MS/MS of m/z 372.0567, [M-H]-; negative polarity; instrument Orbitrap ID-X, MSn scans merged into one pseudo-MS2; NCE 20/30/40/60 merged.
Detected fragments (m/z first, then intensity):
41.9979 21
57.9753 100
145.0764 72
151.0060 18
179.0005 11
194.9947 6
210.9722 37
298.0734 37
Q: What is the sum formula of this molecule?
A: C18H16ClN3O2S
Q: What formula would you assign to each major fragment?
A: 210.9722 C8H4ClN2OS-; 145.0764 C9H9N2-; 57.9753 CNS-
Q: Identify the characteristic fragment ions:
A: 41.9979 = cyanate
Q: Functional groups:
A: amide; lactam; thioether; benzene ring; aryl chloride
Q: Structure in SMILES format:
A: Cc1ccc(C)c(N2C(=O)CSC2=NNC(=O)c2ccccc2Cl)c1
